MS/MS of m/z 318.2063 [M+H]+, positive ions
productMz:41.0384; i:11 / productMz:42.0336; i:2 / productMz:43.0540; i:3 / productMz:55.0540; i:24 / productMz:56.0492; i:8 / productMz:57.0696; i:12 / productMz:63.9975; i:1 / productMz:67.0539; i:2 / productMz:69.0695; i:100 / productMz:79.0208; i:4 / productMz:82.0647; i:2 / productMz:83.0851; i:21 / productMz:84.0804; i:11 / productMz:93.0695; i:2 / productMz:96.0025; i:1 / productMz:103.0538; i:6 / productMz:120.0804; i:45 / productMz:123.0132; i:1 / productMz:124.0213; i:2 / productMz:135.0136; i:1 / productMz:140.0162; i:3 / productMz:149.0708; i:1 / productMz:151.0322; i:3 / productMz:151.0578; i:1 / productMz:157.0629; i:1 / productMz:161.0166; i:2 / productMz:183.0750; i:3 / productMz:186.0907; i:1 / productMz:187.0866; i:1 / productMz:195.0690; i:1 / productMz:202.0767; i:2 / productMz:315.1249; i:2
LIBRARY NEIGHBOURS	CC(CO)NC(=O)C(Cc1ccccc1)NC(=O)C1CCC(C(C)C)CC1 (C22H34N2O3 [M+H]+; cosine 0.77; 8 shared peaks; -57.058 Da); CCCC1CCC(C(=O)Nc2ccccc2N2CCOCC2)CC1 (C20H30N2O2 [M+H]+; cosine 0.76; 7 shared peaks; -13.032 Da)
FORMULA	C19H27NO3
FRAGMENTS	120.0804 C8H10N+, 84.0804 C5H10N+, 83.0851 C6H11+, 69.0695 C5H9+, 57.0696 C4H9+, 56.0492 C3H6N+, 55.0540 C4H7+, 41.0384 C3H5+
DIAGNOSTIC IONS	120.0804 = phenylalanine immonium, 57.0696 = butyl cation
CLASS	Carboxylic acids and derivatives / Amino acids, peptides, and analogues
SMILES	CC(C)C1CCC(C(=O)NC(Cc2ccccc2)C(=O)O)CC1
NAME	nateglinide
INSTRUMENT	Orbitrap ID-X
COLLISION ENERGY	NCE 60%
